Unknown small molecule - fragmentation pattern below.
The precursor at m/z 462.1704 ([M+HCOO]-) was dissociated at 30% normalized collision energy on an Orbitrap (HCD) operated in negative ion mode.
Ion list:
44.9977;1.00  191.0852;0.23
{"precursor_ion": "C22H28N3O6S-", "fragments": "191.0852 C7H15N2O2S-", "formula": "C21H27N3O4S", "smiles": "CCS(=O)(=O)N1CCC(NC(=O)NCc2cccc(Oc3ccccc3)c2)CC1"}
